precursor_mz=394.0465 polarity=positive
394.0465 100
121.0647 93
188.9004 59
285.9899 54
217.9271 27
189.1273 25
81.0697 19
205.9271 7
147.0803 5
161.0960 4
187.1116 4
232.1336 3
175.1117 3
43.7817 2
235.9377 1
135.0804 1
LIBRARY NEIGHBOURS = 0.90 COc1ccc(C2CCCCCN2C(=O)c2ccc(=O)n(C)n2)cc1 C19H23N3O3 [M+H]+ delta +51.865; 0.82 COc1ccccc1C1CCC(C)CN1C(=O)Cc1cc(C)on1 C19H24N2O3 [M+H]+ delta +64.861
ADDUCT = [M+H]+
NEUTRAL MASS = 393.0398
FORMULA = C18H20BrNO2S
SMILES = COc1ccc(C2CCCCN(C(=O)c3cc(Br)cs3)C2)cc1
INSTRUMENT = Orbitrap ID-X
COLLISION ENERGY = NCE 20
